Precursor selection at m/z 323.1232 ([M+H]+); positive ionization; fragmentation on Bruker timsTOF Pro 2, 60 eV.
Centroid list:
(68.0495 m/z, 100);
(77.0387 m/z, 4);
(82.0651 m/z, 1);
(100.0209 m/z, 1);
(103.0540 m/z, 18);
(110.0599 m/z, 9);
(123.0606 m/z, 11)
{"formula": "C16H19FN2O2S", "smiles": "Cc1noc(C)c1CSCC(=O)NCCc1ccc(F)cc1"}
